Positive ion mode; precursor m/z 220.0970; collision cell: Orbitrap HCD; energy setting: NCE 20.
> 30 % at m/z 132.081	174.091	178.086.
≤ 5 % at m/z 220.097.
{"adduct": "[M+H]+", "candidate_formulas": "C12H13NO3 (+0.8 ppm), C10H15F2NS (+1.8 ppm), C9H14FNO4 (-4.4 ppm), C7H14ClN5O (+4.7 ppm)", "formula": "C12H13NO3", "precursor_ion": "C12H14NO3+", "fragments": "178.086 C10H12NO2+, 174.091 C11H12NO+, 132.081 C9H10N+", "smiles": "CC(=O)N1Cc2ccccc2CC1C(=O)O"}
